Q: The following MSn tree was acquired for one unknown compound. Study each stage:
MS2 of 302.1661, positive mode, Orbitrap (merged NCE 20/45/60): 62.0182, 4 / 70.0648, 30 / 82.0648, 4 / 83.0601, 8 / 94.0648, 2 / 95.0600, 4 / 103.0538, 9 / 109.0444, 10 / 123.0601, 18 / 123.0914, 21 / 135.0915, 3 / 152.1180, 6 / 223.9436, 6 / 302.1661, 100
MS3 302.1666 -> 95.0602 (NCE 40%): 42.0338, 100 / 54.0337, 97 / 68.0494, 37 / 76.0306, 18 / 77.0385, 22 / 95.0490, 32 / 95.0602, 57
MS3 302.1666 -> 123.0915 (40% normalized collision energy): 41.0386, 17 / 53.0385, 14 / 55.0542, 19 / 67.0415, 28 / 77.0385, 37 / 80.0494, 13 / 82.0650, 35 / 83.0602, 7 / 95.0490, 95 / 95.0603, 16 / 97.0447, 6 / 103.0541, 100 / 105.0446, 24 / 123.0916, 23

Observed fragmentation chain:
C17H21FN3O+ -(C12H14FNO)-> C5H7N2+
C17H21FN3O+ -(C10H10FNO)-> C7H11N2+
adduct: [M+H]+
formula: C17H20FN3O
smiles: Cc1nccn1CC1CN(C(=O)CCc2ccccc2F)C1
